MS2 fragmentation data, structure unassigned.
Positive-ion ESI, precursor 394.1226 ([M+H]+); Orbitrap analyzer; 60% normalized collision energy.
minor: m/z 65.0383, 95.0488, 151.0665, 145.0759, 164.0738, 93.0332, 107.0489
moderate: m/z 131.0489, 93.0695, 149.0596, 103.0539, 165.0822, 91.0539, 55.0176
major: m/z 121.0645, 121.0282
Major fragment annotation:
131.0489 C9H7O+, 121.0645 C8H9O+, 121.0282 C7H5O2+
Anyone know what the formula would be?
C18H20FN3O4S
Substructures:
amide, aniline nitrogen, sulfonamide, benzene ring, aryl fluoride
Can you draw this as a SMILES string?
CCOc1ccccc1C(=O)NCCN1c2cc(F)ccc2N(C)S1(=O)=O
